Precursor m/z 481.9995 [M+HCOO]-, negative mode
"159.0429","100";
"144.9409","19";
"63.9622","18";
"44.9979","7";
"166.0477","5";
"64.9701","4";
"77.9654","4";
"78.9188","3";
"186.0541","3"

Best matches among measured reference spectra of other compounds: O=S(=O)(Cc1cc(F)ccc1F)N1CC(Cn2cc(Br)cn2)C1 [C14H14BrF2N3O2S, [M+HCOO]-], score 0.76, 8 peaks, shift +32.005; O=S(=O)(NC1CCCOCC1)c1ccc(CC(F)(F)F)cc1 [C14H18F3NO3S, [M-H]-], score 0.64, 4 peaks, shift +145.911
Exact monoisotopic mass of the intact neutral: 437.0020
Determine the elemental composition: C15H15BrF3N3O2S
Peak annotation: 159.0429 C8H6F3-; 144.9409 C3H2BrN2-; 78.9188 Br-; 77.9654 NO2S-; 64.9701 HO2S-; 63.9622 O2S-
Annotated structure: O=S(=O)(Cc1ccc(C(F)(F)F)cc1)N1CC(Cn2cc(Br)cn2)C1
Instrument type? Orbitrap ID-X
Energy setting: NCE 60%
